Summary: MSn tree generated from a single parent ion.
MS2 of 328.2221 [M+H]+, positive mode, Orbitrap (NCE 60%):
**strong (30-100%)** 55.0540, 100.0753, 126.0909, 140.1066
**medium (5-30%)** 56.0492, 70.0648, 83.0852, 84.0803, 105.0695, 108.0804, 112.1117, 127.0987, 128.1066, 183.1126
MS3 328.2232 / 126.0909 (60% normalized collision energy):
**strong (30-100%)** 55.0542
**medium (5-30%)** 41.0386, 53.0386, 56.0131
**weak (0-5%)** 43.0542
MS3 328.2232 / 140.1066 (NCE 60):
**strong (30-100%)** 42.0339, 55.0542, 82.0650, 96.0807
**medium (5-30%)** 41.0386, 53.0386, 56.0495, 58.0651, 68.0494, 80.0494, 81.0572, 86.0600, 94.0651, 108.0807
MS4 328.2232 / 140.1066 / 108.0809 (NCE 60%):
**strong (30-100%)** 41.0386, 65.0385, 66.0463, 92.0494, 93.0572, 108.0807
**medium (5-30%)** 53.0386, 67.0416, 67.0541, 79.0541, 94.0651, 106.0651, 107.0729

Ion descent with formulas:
C16H30N3O4+, minus C9H18N2O3 gives C7H12NO+
C16H30N3O4+, minus C8H16N2O3 gives C8H14NO+, minus CH4O gives C7H10N+
Deduce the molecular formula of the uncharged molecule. C16H29N3O4. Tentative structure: CC1CCN(C(=O)C(=O)NCC(C)(O)CN2CCOCC2)CC1.
